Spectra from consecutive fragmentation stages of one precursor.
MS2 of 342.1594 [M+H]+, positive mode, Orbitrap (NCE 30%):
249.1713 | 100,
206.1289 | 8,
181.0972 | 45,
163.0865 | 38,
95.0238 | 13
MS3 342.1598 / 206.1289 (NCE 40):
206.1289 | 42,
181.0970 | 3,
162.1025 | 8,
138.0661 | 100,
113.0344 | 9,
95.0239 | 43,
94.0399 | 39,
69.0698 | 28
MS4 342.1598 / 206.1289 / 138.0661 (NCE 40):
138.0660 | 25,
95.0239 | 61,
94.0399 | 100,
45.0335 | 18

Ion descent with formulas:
C14H24N5O3S+, minus C3H8N2O2S gives C11H16N3O+, minus C5H8 gives C6H8N3O+
Formula:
C14H23N5O3S
Propose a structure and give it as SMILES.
CNS(=O)(=O)N1CCN(C(=O)c2ccn(C3CCCC3)n2)CC1
